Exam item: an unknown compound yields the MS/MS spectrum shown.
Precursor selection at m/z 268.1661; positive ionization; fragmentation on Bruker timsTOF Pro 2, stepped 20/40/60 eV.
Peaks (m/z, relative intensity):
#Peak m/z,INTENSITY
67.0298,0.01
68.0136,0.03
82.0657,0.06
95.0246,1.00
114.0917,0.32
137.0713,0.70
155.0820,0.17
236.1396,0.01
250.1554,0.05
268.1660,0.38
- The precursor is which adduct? [M+H]+
- Formula: C13H21N3O3
- Proposed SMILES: COC1CC(CO)N(C(=O)c2cn(C(C)C)cn2)C1
